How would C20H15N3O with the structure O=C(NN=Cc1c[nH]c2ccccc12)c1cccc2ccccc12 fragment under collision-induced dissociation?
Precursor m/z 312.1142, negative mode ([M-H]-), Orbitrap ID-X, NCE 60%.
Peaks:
41.998[31%]
65.014[4%]
116.050[15%]
141.045[100%]
143.061[65%]
